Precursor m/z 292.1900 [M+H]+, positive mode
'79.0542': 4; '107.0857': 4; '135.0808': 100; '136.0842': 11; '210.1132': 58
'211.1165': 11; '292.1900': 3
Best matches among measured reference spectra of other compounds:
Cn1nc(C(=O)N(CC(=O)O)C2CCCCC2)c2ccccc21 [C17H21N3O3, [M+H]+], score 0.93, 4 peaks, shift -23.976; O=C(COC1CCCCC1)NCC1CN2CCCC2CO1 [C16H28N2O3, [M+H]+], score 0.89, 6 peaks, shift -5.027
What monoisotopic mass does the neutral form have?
291.1834
Formulas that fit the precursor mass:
C15H27F2NS (-1.7 ppm), C17H25NO3 (-2.5 ppm), C10H22FN7O2 (+2.8 ppm), C18H23F2N (+9.8 ppm); 11 CHNOPSFCl formulas within 10 ppm
What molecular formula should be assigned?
C17H25NO3
Count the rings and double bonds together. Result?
6
Identify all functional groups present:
ester, amide
Please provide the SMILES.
O=C(CNC(=O)C1C2C3CCC(C3)C12)OC1CCCCC1
Name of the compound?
cyclohexyl 2-({tricyclo[3.2.1.0,2,4]octan-3-yl}formamido)acetate
Instrument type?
Bruker timsTOF Pro 2
Which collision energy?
20 eV
CCS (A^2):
180.0
